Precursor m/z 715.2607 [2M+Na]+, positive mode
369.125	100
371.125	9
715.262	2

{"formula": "C18H22N2O3S", "precursor_ion": "C36H44N4NaO6S2+", "instrument": "Bruker timsTOF Pro 2", "collision_energy": "stepped 20/40/60 eV", "ccs": "261.0"}
